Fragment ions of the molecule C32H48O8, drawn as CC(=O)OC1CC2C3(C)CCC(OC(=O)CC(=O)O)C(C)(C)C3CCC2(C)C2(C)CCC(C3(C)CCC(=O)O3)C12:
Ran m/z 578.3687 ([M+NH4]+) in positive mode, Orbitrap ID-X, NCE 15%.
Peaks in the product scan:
{"x": [397.310, 109.101, 191.179, 301.216, 501.322, 187.148], "int": [100, 9, 6, 6, 6, 2]}
